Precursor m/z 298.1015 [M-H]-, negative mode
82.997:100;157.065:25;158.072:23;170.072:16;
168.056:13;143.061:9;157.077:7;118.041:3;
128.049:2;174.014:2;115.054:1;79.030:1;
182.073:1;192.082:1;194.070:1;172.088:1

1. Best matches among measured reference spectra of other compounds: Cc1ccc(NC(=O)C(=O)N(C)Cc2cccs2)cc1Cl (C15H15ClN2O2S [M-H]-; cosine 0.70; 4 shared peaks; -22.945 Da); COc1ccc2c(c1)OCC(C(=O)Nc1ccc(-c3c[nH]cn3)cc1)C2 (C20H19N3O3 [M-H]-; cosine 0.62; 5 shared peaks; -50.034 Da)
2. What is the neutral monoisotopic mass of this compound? 299.1092
3. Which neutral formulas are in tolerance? C16H17N3OS (-1.5 ppm), C11H17F4N3S (+2.8 ppm), C17H18NO2P (+4.2 ppm); 31 CHNOPSFCl formulas within 10 ppm
4. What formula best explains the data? C16H17N3OS
5. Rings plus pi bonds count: 10
6. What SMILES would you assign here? OCCn1nc(-c2ccccc2)cc1NCc1ccsc1
7. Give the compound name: 2-(3-phenyl-5-{[(thiophen-3-yl)methyl]amino}-1H-pyrazol-1-yl)ethan-1-ol
8. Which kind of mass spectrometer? Bruker timsTOF Pro 2
9. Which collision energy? 60 eV
10. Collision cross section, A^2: 175.0
